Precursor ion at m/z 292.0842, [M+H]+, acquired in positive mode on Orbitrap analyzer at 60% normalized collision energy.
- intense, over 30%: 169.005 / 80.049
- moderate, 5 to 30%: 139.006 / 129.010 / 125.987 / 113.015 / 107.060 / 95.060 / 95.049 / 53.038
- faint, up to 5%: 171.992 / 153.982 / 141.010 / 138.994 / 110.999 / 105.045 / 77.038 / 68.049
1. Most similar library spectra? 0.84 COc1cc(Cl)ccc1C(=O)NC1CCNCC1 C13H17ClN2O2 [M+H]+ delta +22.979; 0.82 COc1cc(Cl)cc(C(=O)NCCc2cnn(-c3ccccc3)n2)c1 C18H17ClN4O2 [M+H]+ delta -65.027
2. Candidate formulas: C8H15F2NO8 (+1.2 ppm), C14H14ClN3O2 (-1.8 ppm), C15H9N5O2 (+4.5 ppm); 18 CHNOPSFCl formulas within 5 ppm
3. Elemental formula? C14H14ClN3O2
4. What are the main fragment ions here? 169.005 C8H6ClO2+, 129.010 C6H6ClO+, 125.987 C6H3ClO+, 113.015 C6H6Cl+, 107.060 C6H7N2+, 95.060 C5H7N2+, 80.049 C5H6N+
5. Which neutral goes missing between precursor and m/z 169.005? C6H9N3
6. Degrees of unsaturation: 9
7. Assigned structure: COc1cc(Cl)ccc1C(=O)N1CCc2nc[nH]c2C1
8. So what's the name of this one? 5-(4-CHLORO-2-METHOXYBENZOYL)-4,5,6,7-TETRAHYDRO-1H-IMIDAZO[4,5-C]PYRIDINE
